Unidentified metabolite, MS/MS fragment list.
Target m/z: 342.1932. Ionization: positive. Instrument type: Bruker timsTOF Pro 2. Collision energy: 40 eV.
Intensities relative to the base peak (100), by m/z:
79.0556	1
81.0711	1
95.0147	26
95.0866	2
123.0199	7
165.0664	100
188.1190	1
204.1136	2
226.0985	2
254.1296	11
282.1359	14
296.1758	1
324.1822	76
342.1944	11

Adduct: [M+H]+
Neutral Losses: H2O (water) to 324.1822
Formula: C18H23N5O2
Smiles: CCCn1nc(C(=O)Nc2cc(C3CC4CCC3C4)[nH]n2)ccc1=O
